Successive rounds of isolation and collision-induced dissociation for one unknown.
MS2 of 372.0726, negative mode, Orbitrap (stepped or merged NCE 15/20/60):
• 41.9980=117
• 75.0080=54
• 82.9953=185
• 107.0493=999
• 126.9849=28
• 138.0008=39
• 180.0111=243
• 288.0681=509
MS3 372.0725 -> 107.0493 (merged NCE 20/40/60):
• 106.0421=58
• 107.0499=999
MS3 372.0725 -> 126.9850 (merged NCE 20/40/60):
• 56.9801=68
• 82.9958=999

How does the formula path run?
C19H18NO3S2- -(C12H11NO2S2)-> C7H7O-
Determine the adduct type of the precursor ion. [M-H]-. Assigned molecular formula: C19H19NO3S2. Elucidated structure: c1csc(C(O)(CNC(=O)COc2ccccc2C)c2cccs2)c1.
